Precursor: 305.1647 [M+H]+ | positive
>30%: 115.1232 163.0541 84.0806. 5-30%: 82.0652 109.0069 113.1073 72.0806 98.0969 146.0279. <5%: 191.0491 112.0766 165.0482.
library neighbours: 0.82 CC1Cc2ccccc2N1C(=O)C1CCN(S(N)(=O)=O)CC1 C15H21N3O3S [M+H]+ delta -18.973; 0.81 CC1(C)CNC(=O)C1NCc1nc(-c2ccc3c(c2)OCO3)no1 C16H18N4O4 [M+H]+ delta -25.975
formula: C12H24N4O3S
precursor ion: C12H25N4O3S+
fragments: 163.0541 C5H11N2O2S+; 115.1232 C6H15N2+; 113.1073 C6H13N2+; 109.0069 CH5N2O2S+; 98.0969 C6H12N+; 84.0806 C5H10N+; 82.0652 C5H8N+; 72.0806 C4H10N+
groups: amide; tertiary amine; sulfonamide; piperidine; piperazine
smiles: CC1CN(C)CCN1C(=O)C1CCN(S(N)(=O)=O)CC1
name: 4-(2,4-dimethylpiperazine-1-carbonyl)piperidine-1-sulfonamide
instrument: Bruker timsTOF Pro 2
collision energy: 40 eV
ccs: 160.9
